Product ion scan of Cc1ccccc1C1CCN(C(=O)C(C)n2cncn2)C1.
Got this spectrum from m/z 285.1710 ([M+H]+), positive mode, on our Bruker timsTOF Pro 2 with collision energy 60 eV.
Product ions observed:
77.0393   11, 79.0552   13, 91.0549   42, 103.0548   14, 105.0704   100, 115.0547   47, 117.0704   39, 128.0626   43, 129.0701   41, 130.0772   59, 143.0847   13, 145.1019   26
CCS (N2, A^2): 175.5
